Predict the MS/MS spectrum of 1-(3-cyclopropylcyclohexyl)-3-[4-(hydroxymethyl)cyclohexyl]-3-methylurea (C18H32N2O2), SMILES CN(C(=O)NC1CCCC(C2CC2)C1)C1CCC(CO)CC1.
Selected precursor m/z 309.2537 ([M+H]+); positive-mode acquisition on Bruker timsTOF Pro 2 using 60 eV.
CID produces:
65.039	66
67.054	439
69.070	20
75.055	43
77.039	120
79.054	301
81.070	358
91.054	85
93.070	218
95.086	999
CCS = 183.2
